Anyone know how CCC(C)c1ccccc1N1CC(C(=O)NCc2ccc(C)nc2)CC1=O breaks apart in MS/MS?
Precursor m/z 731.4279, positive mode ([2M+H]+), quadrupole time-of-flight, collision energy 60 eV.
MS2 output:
106.065 | 16,
147.110 | 4,
162.128 | 19,
177.104 | 21,
205.098 | 38,
310.156 | 100,
366.219 | 89
CCS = 260.3
